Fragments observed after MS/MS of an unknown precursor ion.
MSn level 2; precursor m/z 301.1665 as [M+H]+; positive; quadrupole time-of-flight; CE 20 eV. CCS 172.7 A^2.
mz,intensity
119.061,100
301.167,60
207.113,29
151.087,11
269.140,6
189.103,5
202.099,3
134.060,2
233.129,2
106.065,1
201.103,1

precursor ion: C16H21N4O2+
formula: C16H20N4O2
rdbe: 9
smiles: CCc1ccnc(C(=O)N2CC(OC)CC2c2ncc[nH]2)c1
